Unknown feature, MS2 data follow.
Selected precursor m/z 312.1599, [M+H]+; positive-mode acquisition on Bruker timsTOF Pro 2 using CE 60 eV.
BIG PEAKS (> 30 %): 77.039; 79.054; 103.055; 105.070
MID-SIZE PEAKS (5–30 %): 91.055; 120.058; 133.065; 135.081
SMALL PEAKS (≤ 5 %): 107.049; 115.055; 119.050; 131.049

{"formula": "C19H21NO3", "groups": "amide, methoxy, benzene ring", "smiles": "COc1cccc(CCNC(=O)C2COc3ccccc3C2)c1"}
